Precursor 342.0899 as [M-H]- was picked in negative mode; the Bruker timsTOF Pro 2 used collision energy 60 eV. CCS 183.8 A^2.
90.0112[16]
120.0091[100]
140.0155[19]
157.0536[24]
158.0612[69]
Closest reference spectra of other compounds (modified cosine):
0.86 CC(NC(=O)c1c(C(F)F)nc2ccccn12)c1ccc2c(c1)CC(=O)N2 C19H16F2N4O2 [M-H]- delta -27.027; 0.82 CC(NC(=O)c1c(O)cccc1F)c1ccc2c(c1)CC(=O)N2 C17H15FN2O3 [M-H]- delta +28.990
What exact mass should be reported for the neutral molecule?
343.0968
Elemental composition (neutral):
C17H14FN3O4
Which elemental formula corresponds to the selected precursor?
C17H13FN3O4-
Write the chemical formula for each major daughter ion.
158.0612 C10H8NO-, 157.0536 C10H7NO-, 120.0091 C6H2NO2-
Double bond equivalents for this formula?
12
What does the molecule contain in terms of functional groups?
amide, lactam, nitro, benzene ring, aryl fluoride
Canonical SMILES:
CC(NC(=O)c1ccc([N+](=O)[O-])cc1F)c1ccc2c(c1)CC(=O)N2
